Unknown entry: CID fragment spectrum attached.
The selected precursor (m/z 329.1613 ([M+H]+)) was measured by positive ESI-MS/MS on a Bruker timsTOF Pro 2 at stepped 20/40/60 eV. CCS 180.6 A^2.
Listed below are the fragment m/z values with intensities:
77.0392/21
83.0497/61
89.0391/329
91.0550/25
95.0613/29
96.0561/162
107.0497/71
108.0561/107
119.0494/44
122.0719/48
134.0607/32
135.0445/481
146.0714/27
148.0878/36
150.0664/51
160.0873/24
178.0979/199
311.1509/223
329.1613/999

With [M+H]+ as the ion type, we get M = 329.1613 - 1.0073 = 328.1540.
44 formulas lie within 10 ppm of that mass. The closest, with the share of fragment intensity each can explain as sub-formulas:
C10H20N10OS -0.6 ppm, 100%
C17H20N4O3 +1.5 ppm, 100%
C14H21FN4O4 -2.0 ppm, 100%
C15H25N2O4P -3.6 ppm, 100%
Parsimony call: C17H20N4O3 (+1.5 ppm, RDBE 10) beats C10H20N10OS, which covers the fragments equally but needs more heteroatom kinds.
Observed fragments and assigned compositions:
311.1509 C17H19N4O2+, loss of water (H2O)
178.0979 C9H12N3O+, loss of C8H9NO2
135.0445 C8H7O2+, loss of C9H14N4O
108.0561 C5H6N3+, loss of C12H15NO3
107.0497 C7H7O+, loss of C10H14N4O2
96.0561 C4H6N3+, loss of C13H15NO3
89.0391 C7H5+, loss of C10H16N4O3
Substructures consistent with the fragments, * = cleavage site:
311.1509 *Cc1cccc(C(=O)NC2CCOCC2Nc2ccncn2)c1
178.0979 *C1CCOCC1Nc1ccncn1
135.0445 *C(=O)c1cccc(CO)c1
108.0561 *C(*)Nc1ccncn1
What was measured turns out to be O=C(NC1CCOCC1Nc1ccncn1)c1cccc(CO)c1, i.e. C17H20N4O3.
